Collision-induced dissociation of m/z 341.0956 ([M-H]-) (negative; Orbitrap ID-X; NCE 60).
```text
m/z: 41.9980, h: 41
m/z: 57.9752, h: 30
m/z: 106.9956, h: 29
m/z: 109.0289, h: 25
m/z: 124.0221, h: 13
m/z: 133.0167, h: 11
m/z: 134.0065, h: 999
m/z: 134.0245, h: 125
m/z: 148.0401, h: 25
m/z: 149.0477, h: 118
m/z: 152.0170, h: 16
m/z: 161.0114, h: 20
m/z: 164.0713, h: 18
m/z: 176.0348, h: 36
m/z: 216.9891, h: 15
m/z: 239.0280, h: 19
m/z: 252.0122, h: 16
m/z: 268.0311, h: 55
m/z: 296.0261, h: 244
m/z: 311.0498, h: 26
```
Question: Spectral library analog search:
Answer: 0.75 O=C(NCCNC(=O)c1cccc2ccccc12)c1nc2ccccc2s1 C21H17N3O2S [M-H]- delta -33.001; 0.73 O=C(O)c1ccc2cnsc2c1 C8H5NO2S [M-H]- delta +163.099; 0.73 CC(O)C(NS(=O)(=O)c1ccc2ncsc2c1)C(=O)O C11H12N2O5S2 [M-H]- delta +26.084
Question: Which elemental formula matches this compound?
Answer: C18H18N2O3S
Question: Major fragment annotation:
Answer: 134.0065 C7H4NS-; 41.9980 CNO-
Question: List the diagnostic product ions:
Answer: 41.9980 = cyanate
Question: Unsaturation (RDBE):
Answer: 11
Question: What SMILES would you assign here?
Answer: COc1ccc(C(C)NC(=O)c2ccc3ncsc3c2)cc1OC
